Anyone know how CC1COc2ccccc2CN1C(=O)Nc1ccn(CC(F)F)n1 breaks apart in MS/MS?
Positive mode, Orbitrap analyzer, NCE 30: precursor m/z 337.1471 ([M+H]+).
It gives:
231.105;100
164.107;47
147.080;40
58.065;40
190.086;17
107.049;8
174.047;8
146.084;6
119.085;4
160.068;4
139.067;3
182.109;3
91.054;2
208.088;2
